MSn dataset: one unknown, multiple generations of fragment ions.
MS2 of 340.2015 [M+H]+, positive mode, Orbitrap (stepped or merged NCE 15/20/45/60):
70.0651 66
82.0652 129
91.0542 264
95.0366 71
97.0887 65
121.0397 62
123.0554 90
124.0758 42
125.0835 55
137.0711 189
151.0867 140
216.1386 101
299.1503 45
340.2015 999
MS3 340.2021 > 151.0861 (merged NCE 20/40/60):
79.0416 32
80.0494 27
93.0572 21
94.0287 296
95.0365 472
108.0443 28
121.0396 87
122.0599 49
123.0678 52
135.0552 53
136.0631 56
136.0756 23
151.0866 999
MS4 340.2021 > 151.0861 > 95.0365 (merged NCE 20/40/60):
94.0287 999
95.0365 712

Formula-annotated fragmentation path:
C20H26N3O2+ -(C12H15NO)-> C8H11N2O+ -(C3H6N)-> C5H5NO+
{"formula": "C20H25N3O2", "smiles": "COc1cnccc1N1CCN(C(=O)C(C)Cc2ccccc2)CC1"}
